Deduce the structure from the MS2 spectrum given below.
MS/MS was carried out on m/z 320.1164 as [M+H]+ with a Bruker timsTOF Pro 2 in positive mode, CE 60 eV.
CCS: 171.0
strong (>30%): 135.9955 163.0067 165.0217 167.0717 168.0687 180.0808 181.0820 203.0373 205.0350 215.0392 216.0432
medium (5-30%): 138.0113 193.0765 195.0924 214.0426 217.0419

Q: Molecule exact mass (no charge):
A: 319.1088
Q: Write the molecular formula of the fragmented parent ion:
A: C16H19ClN3O2+
Q: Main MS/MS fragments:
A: 217.0419 C13H10ClO+, 215.0392 C12H8ClN2+, 214.0426 C13H9ClN+, 203.0373 C11H8ClN2+, 168.0687 C11H8N2+, 165.0217 C8H6ClN2+, 163.0067 C8H4ClN2+, 135.9955 C7H3ClN+
Q: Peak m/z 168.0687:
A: C11H8N2+
Q: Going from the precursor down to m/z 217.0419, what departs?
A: C3H9N3O
Q: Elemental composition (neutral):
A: C16H18ClN3O2
Q: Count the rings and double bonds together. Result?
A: 9
Q: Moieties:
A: amide, aniline nitrogen, nitrile, benzene ring, pyrrolidine, aryl chloride
Q: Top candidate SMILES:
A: CNC(=O)C12CCOCC1CN(c1cc(Cl)ccc1C#N)C2
